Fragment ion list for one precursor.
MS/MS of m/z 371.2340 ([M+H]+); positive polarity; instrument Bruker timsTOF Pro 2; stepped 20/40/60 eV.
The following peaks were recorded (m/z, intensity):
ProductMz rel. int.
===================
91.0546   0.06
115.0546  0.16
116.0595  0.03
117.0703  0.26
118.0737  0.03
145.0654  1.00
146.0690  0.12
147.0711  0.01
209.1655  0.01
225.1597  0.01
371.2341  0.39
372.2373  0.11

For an [M+H]+ ion, the uncharged species has mass 371.2340 - 1.0073 = 370.2267 Da.
Even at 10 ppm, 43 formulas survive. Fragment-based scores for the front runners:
C22H30N2O3 +2.9 ppm, 91%
C16H31N6O2P +5.7 ppm, 86%
C15H27FN8O2 +7.1 ppm, 86%
On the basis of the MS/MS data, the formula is C22H30N2O3 (+2.9 ppm; 9 rings and double bonds).
The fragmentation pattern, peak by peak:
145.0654 C10H9O+, loss of C12H22N2O2
117.0703 C9H9+, loss of C13H22N2O3
115.0546 C9H7+, loss of C13H24N2O3
91.0546 C7H7+, loss of C15H24N2O3; benzyl/tropylium
Parts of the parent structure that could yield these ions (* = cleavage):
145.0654 *C(=O)c1ccc2c(c1)CCC2
117.0703 *c1ccc2c(c1)CCC2
115.0546 *c1ccc2c(c1)CCC2
Here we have 4-[1-(2,3-dihydro-1H-indene-5-carbonyl)piperidine-4-carbonyl]-2,6-dimethylmorpholine, C22H30N2O3, whose SMILES is CC1CN(C(=O)C2CCN(C(=O)c3ccc4c(c3)CCC4)CC2)CC(C)O1.
